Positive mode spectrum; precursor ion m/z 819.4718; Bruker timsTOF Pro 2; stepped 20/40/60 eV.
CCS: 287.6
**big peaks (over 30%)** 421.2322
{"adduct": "[2M+Na]+", "formula": "C20H34N2O6", "precursor_ion": "C40H68N4NaO12+"}
